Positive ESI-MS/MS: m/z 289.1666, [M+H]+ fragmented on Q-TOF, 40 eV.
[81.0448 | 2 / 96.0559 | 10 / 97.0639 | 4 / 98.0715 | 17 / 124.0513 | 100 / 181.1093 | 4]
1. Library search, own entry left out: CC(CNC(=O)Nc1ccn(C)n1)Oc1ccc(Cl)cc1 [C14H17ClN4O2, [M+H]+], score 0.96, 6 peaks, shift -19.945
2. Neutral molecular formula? C15H20N4O2
3. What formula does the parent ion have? C15H21N4O2+
4. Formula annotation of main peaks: 181.1093 C8H13N4O+; 124.0513 C5H6N3O+; 98.0715 C4H8N3+; 96.0559 C4H6N3+
5. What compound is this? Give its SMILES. Cc1ccccc1OC(C)CNC(=O)Nc1ccn(C)n1
6. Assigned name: 3-(1-methyl-1H-pyrazol-3-yl)-1-[2-(2-methylphenoxy)propyl]urea
